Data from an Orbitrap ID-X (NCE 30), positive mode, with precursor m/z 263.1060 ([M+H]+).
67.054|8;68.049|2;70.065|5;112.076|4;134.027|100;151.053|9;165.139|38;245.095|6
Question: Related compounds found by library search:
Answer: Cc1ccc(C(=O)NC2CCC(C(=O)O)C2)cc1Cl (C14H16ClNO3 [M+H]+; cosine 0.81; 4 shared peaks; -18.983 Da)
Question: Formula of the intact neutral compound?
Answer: C10H18N2O4S
Question: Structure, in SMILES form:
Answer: O=C(O)C1CCC(NS(=O)(=O)N2CCCC2)C1
